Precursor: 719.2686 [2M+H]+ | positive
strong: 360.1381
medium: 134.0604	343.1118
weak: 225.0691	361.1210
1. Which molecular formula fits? C18H21N3O3S
2. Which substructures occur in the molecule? amide, secondary amine, sulfonamide, benzene ring, pyrrolidine
3. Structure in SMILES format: c1cc(CNC2CCN(S(=O)(=O)c3ccccc3)C2)ccc1C(N)=O
4. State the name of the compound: 4-({[(3S)-1-(benzenesulfonyl)pyrrolidin-3-yl]amino}methyl)benzamide
5. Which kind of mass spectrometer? Bruker timsTOF Pro 2
6. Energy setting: 40 eV
7. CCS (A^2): 249.6
